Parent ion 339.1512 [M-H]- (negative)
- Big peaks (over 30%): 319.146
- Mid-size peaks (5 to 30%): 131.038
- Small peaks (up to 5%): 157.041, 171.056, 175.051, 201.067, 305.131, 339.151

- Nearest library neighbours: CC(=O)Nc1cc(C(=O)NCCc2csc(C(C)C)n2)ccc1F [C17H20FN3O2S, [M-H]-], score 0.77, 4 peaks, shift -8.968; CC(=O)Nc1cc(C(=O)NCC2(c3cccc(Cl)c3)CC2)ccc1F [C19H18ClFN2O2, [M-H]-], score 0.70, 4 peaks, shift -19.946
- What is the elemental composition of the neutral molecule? C20H21FN2O2
- Fragment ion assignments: 319.146 C20H19N2O2-, 201.067 C11H9N2O2-, 131.038 C8H5NO-
- Identified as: N-{2-fluoro-5-[3-(2-methylphenyl)pyrrolidine-1-carbonyl]phenyl}acetamide
- Identify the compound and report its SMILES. CC(=O)Nc1cc(C(=O)N2CCC(c3ccccc3C)C2)ccc1F
- MS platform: Bruker timsTOF Pro 2
- Collision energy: 20/40/60 eV combined
- CCS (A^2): 185.8
